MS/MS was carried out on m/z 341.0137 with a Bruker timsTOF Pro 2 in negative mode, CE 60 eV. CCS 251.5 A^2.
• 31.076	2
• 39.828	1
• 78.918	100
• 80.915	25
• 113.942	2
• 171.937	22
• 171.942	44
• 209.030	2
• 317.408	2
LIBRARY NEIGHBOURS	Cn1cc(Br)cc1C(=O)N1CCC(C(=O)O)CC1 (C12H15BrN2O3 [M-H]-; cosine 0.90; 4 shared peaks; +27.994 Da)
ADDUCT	[M-H]-
FORMULA	C13H15BrN2O4
GROUPS	carboxylic acid; amide; pyridine; pyrrolidine; aryl bromide
SMILES	O=C(O)C1CCCN1C(=O)CCn1cc(Br)ccc1=O
NAME	(2R)-1-[3-(5-bromo-2-oxo-1,2-dihydropyridin-1-yl)propanoyl]pyrrolidine-2-carboxylic acid
